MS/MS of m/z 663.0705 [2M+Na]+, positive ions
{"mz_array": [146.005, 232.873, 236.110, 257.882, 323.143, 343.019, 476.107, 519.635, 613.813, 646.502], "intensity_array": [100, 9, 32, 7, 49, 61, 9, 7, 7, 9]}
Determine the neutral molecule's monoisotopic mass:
320.0402
Composition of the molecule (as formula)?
C13H12N4O2S2
Annotated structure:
Cc1ccsc1-c1nnc(SCc2noc(C3CC3)n2)o1
Instrument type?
Bruker timsTOF Pro 2
Energy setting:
60 eV
CCS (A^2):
236.9
